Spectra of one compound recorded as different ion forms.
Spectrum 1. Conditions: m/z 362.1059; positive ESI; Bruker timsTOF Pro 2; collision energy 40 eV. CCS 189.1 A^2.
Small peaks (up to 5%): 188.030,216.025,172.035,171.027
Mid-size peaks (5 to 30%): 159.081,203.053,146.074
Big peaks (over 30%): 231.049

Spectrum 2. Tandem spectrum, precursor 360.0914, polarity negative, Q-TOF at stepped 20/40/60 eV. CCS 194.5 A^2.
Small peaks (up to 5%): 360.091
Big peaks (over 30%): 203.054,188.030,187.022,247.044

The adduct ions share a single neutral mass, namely 361.0986 from 362.1059 as [M+H]+; 361.0987 from 360.0914 as [M-H]-.
formula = C18H19NO5S
fragments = from the [M-H]- precursor, 203.054 C12H11OS-, 188.030 C11H8OS-, 187.022 C11H7OS-
smiles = s1c(C(=O)N2CCOCC2C(=O)O)cc(-c2ccc(OC)cc2)c1C
